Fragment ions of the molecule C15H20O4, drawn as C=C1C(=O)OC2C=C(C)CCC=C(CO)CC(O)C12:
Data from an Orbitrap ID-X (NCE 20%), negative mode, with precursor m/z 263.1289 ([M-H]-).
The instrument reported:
strong (>30%): 84.0213 85.0291 99.0449 201.1278 219.1382 263.1273
medium (5-30%): 57.0342 111.0448
